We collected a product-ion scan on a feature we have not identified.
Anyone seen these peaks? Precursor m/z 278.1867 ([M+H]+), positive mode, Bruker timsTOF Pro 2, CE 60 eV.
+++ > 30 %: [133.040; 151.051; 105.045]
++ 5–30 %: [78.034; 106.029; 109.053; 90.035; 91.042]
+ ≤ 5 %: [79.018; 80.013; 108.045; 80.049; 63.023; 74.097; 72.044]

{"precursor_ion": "C15H24N3O2+", "formula": "C15H23N3O2", "smiles": "C(C)N(CC)C(=O)NCc1ccc(OCC2CC2)nc1"}
